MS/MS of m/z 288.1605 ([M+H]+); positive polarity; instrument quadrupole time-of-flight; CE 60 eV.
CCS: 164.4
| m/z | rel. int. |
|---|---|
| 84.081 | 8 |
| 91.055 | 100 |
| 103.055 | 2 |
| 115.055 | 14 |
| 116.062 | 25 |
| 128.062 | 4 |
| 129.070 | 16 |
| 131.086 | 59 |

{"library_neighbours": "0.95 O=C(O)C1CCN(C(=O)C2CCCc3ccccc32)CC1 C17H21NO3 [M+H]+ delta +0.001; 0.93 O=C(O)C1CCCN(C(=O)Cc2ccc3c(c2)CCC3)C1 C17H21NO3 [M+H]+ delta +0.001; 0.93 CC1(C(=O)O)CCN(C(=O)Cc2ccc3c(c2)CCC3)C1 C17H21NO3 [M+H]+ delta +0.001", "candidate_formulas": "C9H23ClFN5O2 (+2.8 ppm), C8H23FN5O3P (+3.4 ppm), C17H21NO3 (+3.8 ppm), C7H19F2N7O3 (+5.2 ppm), C10H18FN7O2 (+9.1 ppm); 17 CHNOPSFCl formulas within 10 ppm", "formula": "C17H21NO3", "groups": "carboxylic acid; amide; benzene ring; pyrrolidine", "smiles": "CC1(C(=O)O)CCN(C(=O)C2CCCc3ccccc32)C1"}
